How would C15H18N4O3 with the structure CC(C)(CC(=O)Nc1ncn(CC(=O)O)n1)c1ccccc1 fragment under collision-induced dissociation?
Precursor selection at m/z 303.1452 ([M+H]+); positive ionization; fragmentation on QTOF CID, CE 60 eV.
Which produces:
Strong (over 30%):
91.055
Medium (5 to 30%):
97.051 [C3H5N4+], 119.086 [C9H11+]
Weak (up to 5%):
65.039 [C5H5+], 70.040 [C2H4N3+], 77.039 [C6H5+], 79.055 [C6H7+], 85.051 [C2H5N4+], 103.055 [C8H7+], 143.057 [C4H7N4O2+]
